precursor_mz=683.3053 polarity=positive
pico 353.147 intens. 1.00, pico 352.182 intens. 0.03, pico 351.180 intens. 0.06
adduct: [2M+Na]+
formula: C18H22N2O4
fragments: 353.147 C18H22N2NaO4+
instrument: Bruker timsTOF Pro 2
collision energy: 40 eV
ccs: 253.4
